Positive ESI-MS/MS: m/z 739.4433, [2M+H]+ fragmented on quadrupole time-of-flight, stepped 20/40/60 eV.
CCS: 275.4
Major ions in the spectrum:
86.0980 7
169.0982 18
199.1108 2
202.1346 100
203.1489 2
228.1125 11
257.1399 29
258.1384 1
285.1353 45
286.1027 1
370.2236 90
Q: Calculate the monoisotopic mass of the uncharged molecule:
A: 369.2165
Q: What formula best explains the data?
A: C20H27N5O2
Q: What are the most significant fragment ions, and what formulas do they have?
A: 370.2236 C20H28N5O2+; 285.1353 C15H17N4O2+; 257.1399 C14H17N4O+; 202.1346 C12H16N3+; 169.0982 C8H13N2O2+
Q: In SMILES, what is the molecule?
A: O=C(CNC(=O)N1CCN(c2cccc3[nH]ccc23)CC1)N1CCCCC1
